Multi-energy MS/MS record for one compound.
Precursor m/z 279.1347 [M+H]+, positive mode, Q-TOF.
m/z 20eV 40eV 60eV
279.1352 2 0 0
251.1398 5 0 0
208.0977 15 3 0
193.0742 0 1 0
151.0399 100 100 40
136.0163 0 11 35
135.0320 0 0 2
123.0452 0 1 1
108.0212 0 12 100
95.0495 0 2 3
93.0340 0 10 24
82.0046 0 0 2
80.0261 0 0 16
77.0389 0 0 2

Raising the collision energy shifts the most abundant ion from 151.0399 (C8H7O3+) to 108.0212 (C6H4O2+).
1. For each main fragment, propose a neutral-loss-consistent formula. 208.0977 C11H14NO3+; 151.0399 C8H7O3+; 108.0212 C6H4O2+; 93.0340 C6H5O+; 80.0261 C5H4O+
2. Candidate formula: C14H18N2O4
3. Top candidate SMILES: COc1ccc(O)cc1C(=O)N1CCCNC(=O)C1C
4. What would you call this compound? 4-(5-hydroxy-2-methoxybenzoyl)-3-methyl-1,4-diazepan-2-one
